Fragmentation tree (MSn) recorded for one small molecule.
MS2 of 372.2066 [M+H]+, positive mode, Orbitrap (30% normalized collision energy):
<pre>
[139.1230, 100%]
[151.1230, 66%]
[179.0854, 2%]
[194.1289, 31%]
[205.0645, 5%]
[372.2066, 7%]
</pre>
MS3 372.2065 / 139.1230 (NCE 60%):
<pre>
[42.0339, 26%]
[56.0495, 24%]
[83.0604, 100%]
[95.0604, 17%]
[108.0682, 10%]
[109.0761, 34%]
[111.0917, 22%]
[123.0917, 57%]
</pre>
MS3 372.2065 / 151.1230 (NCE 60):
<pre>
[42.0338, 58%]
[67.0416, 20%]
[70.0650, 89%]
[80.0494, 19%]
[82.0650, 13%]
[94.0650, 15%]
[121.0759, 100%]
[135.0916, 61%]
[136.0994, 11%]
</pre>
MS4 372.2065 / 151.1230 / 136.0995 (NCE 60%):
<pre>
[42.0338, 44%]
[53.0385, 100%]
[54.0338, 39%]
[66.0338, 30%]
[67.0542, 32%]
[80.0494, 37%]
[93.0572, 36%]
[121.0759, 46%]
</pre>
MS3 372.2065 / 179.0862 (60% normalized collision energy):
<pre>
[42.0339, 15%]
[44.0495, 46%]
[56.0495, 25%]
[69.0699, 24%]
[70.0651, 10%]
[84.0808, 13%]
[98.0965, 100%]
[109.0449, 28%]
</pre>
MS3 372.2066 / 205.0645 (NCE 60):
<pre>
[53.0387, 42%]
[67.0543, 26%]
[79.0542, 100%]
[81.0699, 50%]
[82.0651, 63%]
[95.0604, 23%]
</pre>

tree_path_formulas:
C16H30N5O3S+, minus C8H15N3O3S gives C8H15N2+
C16H30N5O3S+, minus C7H15N3O3S gives C9H15N2+, minus CH3 gives C8H12N2+
Formula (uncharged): C16H29N5O3S
Translate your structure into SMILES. CCc1nn(C)c(CC)c1CNC(=O)N1CCC(CS(N)(=O)=O)CC1
